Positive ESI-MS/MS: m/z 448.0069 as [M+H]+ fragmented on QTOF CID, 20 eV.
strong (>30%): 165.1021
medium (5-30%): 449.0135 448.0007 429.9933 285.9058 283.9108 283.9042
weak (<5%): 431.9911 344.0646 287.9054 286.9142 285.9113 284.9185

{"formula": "C19H15BrClN3O3", "fragments": "429.9933 C19H14BrClN3O2+, 283.9108 C10H4BrClNO2+, 165.1021 C9H13N2O+", "groups": "amide; benzene ring; pyridine; aryl chloride; aryl bromide", "smiles": "CCNC(=O)c1ccc(NC(=O)c2c[nH]c3c(Cl)cc(Br)cc3c2=O)cc1", "name": "6-bromo-8-chloro-N-[4-(ethylcarbamoyl)phenyl]-4-oxo-1,4-dihydroquinoline-3-carboxamide"}
